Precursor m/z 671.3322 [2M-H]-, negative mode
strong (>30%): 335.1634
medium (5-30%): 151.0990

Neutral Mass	336.1699
Formula	C18H20N6O
Fragments	335.1634 C18H19N6O-; 151.0990 C7H11N4-
Groups	amide, benzene ring, pyrrolidine, pyrazole
Smiles	Cc1nc(C2CCN(C(=O)c3cnn(Cc4ccccc4)c3)C2)n[nH]1
Instrument	Bruker timsTOF Pro 2
Collision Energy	stepped 20/40/60 eV
Ccs	245.7
